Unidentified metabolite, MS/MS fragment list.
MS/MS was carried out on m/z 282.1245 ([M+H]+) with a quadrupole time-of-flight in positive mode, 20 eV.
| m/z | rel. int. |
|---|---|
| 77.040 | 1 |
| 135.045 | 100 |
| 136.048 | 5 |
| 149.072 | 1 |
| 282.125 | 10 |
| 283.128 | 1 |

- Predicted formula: C16H15N3O2
- Molecular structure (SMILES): CCc1cccnc1-c1noc(-c2ccccc2OC)n1
